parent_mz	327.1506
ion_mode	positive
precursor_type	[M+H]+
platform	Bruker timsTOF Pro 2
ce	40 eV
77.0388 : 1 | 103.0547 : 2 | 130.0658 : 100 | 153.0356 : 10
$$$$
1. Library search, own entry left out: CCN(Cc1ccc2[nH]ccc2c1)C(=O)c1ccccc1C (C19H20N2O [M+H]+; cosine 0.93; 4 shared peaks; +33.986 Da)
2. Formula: C19H19FN2O2
3. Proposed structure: c1(F)ccc(OC)c(C(=O)N(CC)Cc2ccc3[nH]ccc3c2)c1
